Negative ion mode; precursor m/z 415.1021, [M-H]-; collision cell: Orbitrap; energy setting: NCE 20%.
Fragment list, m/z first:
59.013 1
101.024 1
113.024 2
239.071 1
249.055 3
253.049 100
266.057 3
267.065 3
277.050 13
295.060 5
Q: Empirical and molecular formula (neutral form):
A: C21H20O9
Q: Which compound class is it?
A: Anthraquinones
Q: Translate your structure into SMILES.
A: O(c1cc(C)cc2c1C(=O)c1c(O)cccc1C2=O)C1OC(CO)C(O)C(O)C1O
Q: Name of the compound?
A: Chrysophanein
